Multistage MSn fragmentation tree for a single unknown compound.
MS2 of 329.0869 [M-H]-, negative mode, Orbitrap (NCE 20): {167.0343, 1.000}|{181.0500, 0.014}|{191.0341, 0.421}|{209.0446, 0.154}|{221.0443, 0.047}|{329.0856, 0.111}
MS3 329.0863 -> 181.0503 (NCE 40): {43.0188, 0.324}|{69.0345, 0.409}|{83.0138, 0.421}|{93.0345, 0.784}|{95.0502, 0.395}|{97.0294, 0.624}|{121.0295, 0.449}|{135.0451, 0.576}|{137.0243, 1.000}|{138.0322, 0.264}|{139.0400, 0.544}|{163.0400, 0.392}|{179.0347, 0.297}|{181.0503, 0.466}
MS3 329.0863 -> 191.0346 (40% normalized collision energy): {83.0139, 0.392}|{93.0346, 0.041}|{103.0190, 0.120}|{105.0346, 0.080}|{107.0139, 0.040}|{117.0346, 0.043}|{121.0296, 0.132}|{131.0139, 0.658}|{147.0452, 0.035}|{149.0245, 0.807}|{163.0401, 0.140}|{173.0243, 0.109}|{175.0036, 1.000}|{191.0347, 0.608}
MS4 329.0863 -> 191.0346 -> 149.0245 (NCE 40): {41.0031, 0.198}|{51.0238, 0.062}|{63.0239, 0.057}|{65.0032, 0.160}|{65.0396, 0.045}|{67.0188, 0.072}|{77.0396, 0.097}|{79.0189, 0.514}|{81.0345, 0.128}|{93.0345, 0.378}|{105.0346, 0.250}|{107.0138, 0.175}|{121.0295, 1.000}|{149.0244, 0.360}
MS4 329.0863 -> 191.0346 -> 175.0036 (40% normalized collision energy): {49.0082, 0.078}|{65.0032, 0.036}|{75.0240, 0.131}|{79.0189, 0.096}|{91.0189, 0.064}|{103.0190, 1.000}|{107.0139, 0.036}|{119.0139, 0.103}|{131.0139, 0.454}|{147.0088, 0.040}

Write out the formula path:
C14H17O9- -(C5H8O5)-> C9H9O4-
C14H17O9- -(C4H10O5)-> C10H7O4- -(C2H2O)-> C8H5O3-
C14H17O9- -(C4H10O5)-> C10H7O4- -(CH4)-> C9H3O4-
1. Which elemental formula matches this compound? C14H18O9
2. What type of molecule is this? Organooxygen compounds / Carbohydrates and carbohydrate conjugates
3. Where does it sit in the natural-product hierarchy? Polyketides > Phloroglucinols
4. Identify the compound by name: Phloracetophenone 4'-O-glucoside
5. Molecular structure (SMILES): O1C(CO)C(O)C(O)C(O)C1Oc1cc(O)c(C(C)=O)c(O)c1
